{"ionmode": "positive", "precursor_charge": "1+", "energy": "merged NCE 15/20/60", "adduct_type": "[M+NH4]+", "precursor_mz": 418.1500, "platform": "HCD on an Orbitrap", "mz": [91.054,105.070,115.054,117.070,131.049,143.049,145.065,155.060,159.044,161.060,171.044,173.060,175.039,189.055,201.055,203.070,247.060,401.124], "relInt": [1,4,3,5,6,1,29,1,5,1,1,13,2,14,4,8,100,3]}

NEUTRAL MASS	400.1158
FORMULA	C21H20O8
NP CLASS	Shikimates and Phenylpropanoids > Lignans > Arylnaphthalene and aryltetralin lignans
SMILES	COc1cc(C2c3cc4c(c(O)c3CC3COC(=O)C32)OCO4)cc(OC)c1O
NAME	4-hydroxy-9-(4-hydroxy-3,5-dimethoxy-phenyl)-5a,6,8a,9-tetrahydro-5H-isobenzofuro[6,5-f][1,3]benzodioxol-8-one
